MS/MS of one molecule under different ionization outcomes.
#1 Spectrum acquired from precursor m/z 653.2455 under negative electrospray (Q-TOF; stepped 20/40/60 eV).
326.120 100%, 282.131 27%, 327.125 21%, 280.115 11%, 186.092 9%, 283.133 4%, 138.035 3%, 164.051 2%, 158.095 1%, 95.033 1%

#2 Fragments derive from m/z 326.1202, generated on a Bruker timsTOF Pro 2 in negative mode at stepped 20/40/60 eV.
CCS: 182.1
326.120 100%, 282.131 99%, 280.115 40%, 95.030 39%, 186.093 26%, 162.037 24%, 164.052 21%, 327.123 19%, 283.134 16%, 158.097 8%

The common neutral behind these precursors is 327.1264 from 653.2455 as [2M-H]-; 327.1275 from 326.1202 as [M-H]-.
{"formula": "C19H18FNO3", "fragments": "from the [2M-H]- precursor, 326.120 C19H17FNO3-, 186.092 C12H12NO-", "name": "2-[1-(4-fluorobenzoyl)piperidin-4-yl]benzoic acid", "smiles": "O=C(O)c1ccccc1C1CCN(C(=O)c2ccc(F)cc2)CC1"}
